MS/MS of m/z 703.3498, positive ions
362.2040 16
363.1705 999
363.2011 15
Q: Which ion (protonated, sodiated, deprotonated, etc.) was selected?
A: [2M+Na]+
Q: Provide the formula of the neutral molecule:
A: C17H25FN2O4
Q: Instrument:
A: Bruker timsTOF Pro 2
Q: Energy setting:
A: 20 eV
Q: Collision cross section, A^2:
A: 253.8
